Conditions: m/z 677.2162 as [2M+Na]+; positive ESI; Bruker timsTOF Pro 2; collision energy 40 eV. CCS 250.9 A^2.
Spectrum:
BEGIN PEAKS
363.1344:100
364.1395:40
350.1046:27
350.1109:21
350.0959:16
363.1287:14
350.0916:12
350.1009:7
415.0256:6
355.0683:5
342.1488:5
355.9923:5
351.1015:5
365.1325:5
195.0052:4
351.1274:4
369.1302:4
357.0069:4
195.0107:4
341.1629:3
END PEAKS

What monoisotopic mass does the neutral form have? 327.1140
What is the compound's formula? C15H21NO5S
Give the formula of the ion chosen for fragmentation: C30H42N2NaO10S2+
Can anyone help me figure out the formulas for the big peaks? 195.0107 C9H7O3S+
Structure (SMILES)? COC1CCN(S(=O)(=O)c2ccc(C(C)(C)C(=O)O)cc2)C1
